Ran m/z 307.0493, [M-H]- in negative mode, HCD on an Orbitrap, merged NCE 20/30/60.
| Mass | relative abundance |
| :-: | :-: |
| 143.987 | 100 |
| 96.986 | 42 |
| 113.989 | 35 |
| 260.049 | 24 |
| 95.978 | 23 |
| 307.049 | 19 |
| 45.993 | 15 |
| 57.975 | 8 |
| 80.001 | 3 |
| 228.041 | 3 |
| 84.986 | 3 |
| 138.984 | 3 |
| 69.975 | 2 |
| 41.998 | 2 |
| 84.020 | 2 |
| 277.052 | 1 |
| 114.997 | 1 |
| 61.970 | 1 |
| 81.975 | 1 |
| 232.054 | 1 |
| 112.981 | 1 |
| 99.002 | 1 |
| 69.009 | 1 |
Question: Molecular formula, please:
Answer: C12H12N4O4S
Question: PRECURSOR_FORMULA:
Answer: C12H11N4O4S-
Question: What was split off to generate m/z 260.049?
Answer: HNO2
Question: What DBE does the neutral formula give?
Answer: 9
Question: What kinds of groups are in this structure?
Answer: methoxy, nitro, urea, benzene ring, thiazole
Question: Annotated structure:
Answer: COc1ccc(CNC(=O)Nc2ncc([N+](=O)[O-])s2)cc1
Question: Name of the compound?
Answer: AR-A014418
